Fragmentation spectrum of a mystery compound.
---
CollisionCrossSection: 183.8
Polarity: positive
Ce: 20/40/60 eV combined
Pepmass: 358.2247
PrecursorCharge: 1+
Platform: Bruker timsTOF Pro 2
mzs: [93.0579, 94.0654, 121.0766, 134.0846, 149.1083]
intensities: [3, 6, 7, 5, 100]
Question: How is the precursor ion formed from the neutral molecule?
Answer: [M+H]+
Question: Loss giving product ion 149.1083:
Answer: C10H15N3O2
Question: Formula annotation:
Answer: C19H27N5O2
Question: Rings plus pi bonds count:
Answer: 9
Question: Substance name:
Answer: 1-({6-[ethyl(methyl)amino]pyridin-3-yl}methyl)-N-(5-methyl-1,2-oxazol-3-yl)piperidine-4-carboxamide
Question: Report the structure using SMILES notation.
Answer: CCN(C)c1ccc(CN2CCC(C(=O)Nc3cc(C)on3)CC2)cn1
